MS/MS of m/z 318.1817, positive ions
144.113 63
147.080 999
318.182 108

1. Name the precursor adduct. [M+H]+
2. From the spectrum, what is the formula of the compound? C17H23N3O3
3. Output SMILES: NC(=O)CN1CCN(C(=O)C2(c3ccccc3)CCCO2)CC1
4. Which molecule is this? 2-[4-(2-phenyloxolane-2-carbonyl)piperazin-1-yl]acetamide
5. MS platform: Orbitrap ID-X
6. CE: 20% (normalized)
